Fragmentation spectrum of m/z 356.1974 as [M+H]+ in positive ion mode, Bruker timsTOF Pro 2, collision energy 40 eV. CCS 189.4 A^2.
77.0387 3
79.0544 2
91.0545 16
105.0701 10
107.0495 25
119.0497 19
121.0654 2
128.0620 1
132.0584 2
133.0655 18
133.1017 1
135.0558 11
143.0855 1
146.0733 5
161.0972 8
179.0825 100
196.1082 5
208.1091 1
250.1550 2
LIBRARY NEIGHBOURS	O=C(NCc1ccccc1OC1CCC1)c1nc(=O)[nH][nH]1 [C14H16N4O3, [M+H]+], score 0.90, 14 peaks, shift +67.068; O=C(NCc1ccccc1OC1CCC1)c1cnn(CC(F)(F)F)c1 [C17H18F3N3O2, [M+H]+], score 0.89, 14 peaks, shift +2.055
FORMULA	C20H25N3O3
DIAGNOSTIC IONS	91.0545 = benzyl/tropylium; 77.0387 = phenyl
RDBE	10
SMILES	CC1Cc2c(C(=O)NCc3ccccc3OCC3CC3)n[nH]c2C(C)O1
